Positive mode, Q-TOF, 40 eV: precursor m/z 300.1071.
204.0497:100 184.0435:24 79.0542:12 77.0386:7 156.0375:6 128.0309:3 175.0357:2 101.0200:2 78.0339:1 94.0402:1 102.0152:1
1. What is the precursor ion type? [M+H]+
2. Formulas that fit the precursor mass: C12H12F3N5O (+1.4 ppm), C9H13N7O5 (+6.7 ppm), C14H13N5O3 (-6.7 ppm); 34 CHNOPSFCl formulas within 10 ppm
3. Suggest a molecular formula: C12H12F3N5O
4. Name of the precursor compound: [(1R,4S)-4-{[3-(trifluoromethyl)-[1,2,4]triazolo[4,3-b]pyridazin-6-yl]amino}cyclopent-2-en-1-yl]methanol
5. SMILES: OCC1C=CC(Nc2ccc3nnc(C(F)(F)F)n3n2)C1
